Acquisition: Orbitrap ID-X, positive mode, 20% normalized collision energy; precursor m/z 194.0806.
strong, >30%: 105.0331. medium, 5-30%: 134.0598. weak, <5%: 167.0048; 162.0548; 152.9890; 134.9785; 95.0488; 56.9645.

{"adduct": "[M+H]+", "neutral_mass": "193.0739", "formula": "C10H11NO3", "precursor_ion": "C10H12NO3+"}
